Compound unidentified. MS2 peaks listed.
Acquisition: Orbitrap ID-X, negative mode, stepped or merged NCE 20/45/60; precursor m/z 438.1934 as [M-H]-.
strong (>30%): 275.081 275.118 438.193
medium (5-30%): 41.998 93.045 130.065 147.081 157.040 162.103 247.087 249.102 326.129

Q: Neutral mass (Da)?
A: 439.2008
Q: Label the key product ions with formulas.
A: 275.081 C17H11N2O2-, 249.102 C16H13N2O-, 247.087 C16H11N2O-, 157.040 C9H5N2O-, 93.045 C5H5N2-
Q: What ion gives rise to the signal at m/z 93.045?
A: C5H5N2-
Q: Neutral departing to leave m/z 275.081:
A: C9H13N3
Q: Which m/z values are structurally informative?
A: 41.998 = cyanate
Q: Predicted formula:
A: C26H25N5O2
Q: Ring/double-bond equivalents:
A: 17
Q: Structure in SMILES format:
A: Cc1cccc(C(=O)Nc2c(C(=O)N3CCN(c4ccccn4)CC3)[nH]c3ccccc23)c1
